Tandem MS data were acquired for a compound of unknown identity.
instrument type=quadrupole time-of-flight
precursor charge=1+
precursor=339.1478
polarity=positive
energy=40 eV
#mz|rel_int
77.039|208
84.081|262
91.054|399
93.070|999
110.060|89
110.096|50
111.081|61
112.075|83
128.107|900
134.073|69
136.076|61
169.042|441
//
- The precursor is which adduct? [M+H]+
- MolecularFormula: C17H23ClN2O3
- Does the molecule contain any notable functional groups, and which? alcohol, methoxy, urea, benzene ring, piperidine, pyrrolidine, aryl chloride
- Structure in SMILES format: COc1ccc(CCNC(=O)N2C3CCC2CC(O)C3)c(Cl)c1
- What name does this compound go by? N-[2-(2-chloro-4-methoxyphenyl)ethyl]-3-hydroxy-8-azabicyclo[3.2.1]octane-8-carboxamide
